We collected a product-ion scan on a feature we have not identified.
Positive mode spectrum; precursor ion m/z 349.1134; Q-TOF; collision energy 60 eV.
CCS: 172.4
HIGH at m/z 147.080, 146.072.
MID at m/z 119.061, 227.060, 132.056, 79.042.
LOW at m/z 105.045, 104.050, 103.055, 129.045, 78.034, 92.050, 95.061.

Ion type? [M+H]+
Formula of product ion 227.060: C8H11N4O2S+
Neutral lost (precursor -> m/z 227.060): C8H7F
Chemical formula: C16H17FN4O2S
Groups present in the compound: sulfonamide, benzene ring, pyridine, pyrazole, aryl fluoride
Compound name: N-[1-(3-fluorophenyl)ethyl]-1,3-dimethyl-1H-pyrazolo[3,4-b]pyridine-5-sulfonamide
Which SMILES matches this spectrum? Cc1nn(C)c2ncc(S(=O)(=O)NC(C)c3cccc(F)c3)cc12
